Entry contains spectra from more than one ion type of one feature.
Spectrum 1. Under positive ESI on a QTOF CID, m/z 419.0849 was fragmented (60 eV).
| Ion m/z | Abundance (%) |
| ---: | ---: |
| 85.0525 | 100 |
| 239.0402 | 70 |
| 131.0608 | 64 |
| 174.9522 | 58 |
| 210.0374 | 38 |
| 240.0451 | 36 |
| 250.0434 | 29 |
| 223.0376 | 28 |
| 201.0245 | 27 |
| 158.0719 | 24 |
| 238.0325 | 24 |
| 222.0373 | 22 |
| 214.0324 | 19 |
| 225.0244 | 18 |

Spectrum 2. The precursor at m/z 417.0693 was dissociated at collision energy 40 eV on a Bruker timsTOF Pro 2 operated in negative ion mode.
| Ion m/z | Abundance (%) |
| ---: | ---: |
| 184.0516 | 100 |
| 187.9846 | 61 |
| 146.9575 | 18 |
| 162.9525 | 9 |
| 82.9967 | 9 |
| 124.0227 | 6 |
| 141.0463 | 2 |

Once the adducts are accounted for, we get 418.0776 from 419.0849 as [M+H]+; 418.0766 from 417.0693 as [M-H]-.
Question: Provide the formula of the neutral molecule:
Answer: C18H18N4O4S2
Question: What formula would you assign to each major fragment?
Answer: from the [M-H]- precursor, 187.9846 C6H6NO2S2-; 184.0516 C10H6N3O-; 146.9575 C4H3O2S2-; 82.9967 C4H3S-
Question: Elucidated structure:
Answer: O=C(Nc1cccc(-c2ccn[nH]2)c1)c1sccc1S(=O)(=O)N1CCOCC1
